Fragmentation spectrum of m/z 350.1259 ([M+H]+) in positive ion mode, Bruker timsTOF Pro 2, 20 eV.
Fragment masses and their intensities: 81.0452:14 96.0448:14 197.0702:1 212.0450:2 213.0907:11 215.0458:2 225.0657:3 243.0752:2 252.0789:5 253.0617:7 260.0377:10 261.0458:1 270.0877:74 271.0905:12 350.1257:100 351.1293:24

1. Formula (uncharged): C18H15N5O3
2. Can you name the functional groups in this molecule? amide, pyridine, furan, imidazole
3. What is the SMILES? O=C(NCc1ncc[nH]1)c1cc(-c2ccco2)nc2onc(C3CC3)c12
